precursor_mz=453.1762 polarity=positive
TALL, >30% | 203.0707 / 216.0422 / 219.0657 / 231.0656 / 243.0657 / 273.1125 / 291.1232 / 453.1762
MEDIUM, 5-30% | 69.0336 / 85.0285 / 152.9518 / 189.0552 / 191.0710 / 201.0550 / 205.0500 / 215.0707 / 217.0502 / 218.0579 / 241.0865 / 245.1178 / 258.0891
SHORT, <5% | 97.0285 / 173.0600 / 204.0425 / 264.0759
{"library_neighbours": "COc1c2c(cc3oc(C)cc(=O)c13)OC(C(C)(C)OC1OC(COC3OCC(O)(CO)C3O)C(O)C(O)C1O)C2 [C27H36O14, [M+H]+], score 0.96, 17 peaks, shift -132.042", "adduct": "[M+H]+", "candidate_formulas": "C32H21FN2 (+0.1 ppm), C22H28O10 (+1.5 ppm), C17H30Cl2N6O4 (-3.6 ppm); 126 CHNOPSFCl formulas within 5 ppm", "formula": "C22H28O10", "neutral_losses": "C6H10O5 (an anhydrohexose) to 291.1232; C6H12O6 (a hexose) to 273.1125", "smiles": "COc1c2c(cc3oc(C)cc(=O)c13)OC(C(C)(C)OC1OC(CO)C(O)C(O)C1O)C2", "name": "5-O-Methylvisammioside", "reported_from": "Saposhnikovia divaricata", "instrument": "Orbitrap ID-X", "collision_energy": "NCE 20/45/60 merged"}
